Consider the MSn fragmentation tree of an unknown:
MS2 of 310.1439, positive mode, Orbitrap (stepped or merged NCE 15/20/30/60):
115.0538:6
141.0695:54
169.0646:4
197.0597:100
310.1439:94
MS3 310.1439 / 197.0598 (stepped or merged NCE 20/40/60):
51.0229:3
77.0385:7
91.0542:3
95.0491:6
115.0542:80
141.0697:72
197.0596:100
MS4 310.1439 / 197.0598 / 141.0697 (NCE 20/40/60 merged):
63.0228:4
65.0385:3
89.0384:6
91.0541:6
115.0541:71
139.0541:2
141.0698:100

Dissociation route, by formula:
C19H20NO3+, minus C6H11NO gives C13H9O2+, minus C2O2 gives C11H9+
What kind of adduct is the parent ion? [M+H]+
What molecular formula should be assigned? C19H19NO3
Elucidated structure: O=C(c1ccc(Oc2ccccc2)cc1)N1C2CCC1COC2
